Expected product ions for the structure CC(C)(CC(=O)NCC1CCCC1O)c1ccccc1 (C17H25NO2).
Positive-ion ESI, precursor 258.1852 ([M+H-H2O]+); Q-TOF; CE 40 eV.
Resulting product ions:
>30%: 91.055; 119.087. 5-30%: 79.055; 81.070; 98.097.
Ion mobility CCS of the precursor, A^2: 159.5
